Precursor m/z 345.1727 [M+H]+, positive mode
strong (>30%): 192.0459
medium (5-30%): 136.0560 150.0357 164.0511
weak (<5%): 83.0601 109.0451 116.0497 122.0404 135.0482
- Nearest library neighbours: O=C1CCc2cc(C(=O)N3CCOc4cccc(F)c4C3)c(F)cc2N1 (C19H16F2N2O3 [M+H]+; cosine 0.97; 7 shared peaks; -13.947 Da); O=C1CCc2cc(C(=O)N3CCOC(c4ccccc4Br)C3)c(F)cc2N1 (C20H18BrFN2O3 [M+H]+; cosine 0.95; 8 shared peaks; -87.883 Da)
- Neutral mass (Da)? 344.1649
- What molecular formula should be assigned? C18H21FN4O2
- Key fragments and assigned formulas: 192.0459 C10H7FNO2+; 164.0511 C9H7FNO+; 150.0357 C8H5FNO+; 136.0560 C8H7FN+; 135.0482 C8H6FN+; 122.0404 C7H5FN+; 109.0451 C7H6F+
- Translate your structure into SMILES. Cc1nccn1CC(C)CNC(=O)c1cc2c(cc1F)NC(=O)CC2
- Instrument: Bruker timsTOF Pro 2
- CE: 60 eV
- Collision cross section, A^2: 186.9
